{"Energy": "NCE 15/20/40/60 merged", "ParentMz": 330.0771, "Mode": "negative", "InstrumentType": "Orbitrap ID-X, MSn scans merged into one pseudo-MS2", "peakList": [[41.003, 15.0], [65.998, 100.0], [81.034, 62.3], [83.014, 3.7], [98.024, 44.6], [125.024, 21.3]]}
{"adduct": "[M-H]-", "neutral_mass": "331.0856", "precursor_ion": "C17H13FNO5-", "fragments": "98.024 C4H4NO2-; 81.034 C5H5O-; 65.998 C3NO-", "formula": "C17H14FNO5", "rdbe": "11", "groups": "ester, methoxy, benzene ring, aryl fluoride", "smiles": "COC(=O)C1=C(N)Oc2cc(C)oc(=O)c2C1c1ccccc1F"}
